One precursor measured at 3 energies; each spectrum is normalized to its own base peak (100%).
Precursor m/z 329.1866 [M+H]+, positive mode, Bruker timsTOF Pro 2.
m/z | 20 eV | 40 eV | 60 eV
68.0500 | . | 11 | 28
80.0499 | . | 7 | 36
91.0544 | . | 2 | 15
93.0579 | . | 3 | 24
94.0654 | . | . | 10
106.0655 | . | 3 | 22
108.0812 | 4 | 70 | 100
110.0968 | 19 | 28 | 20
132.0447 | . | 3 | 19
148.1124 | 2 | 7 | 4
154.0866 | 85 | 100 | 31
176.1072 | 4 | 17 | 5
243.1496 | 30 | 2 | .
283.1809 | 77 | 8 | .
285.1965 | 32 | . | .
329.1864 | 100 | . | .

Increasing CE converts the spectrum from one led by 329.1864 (C19H25N2O3+) to one led by 108.0812 (C7H10N+).
fragments	285.1965 C18H25N2O+; 283.1809 C18H23N2O+; 243.1496 C15H19N2O+; 176.1072 C11H14NO+; 154.0866 C8H12NO2+; 132.0447 C8H6NO+; 110.0968 C7H12N+; 108.0812 C7H10N+
formula	C19H24N2O3
smiles	O=C(O)C1CCC(C(=O)N2CCCCc3ccccc32)N1C1CC1
